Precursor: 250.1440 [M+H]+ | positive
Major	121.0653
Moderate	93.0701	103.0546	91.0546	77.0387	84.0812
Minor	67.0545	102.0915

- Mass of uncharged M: 249.1365
- Neutral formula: C14H19NO3
- Does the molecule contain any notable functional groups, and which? amide, phenol, alcohol, benzene ring
- What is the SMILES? OC1CCC(NC(=O)C(C)c2cccc(O)c2)C1
- Compound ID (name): rac-N-[(1R,3S)-3-hydroxycyclopentyl]-2-(3-hydroxyphenyl)propanamide
- MS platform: Bruker timsTOF Pro 2
- Which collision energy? 40 eV
- Collision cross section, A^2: 159.3
